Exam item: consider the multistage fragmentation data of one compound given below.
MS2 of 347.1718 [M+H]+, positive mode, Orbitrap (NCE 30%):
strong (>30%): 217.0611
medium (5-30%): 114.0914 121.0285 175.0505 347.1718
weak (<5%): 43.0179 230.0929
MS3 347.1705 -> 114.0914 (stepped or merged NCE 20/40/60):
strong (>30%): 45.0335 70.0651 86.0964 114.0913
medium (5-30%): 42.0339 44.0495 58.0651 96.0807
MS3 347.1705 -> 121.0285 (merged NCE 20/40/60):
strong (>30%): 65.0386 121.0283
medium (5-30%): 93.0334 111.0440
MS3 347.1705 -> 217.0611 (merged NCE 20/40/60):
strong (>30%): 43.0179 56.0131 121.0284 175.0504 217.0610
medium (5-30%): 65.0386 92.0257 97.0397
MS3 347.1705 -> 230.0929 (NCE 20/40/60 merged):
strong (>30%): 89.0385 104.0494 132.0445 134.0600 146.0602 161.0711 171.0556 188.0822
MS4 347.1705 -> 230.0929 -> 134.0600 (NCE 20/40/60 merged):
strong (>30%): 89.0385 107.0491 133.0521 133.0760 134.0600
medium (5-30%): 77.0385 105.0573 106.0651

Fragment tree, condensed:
C17H23N4O4+ -(C11H11N3O3)-> C6H12NO+
C17H23N4O4+ -(C10H18N4O2)-> C7H5O2+
C17H23N4O4+ -(C6H14N2O)-> C11H9N2O3+
C17H23N4O4+ -(C5H11NO2)-> C12H12N3O2+ -(C4H4N2O)-> C8H8NO+
{"formula": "C17H22N4O4", "smiles": "Cc1nc(COc2ccccc2C(=O)NCC2CN(C)CCO2)no1"}
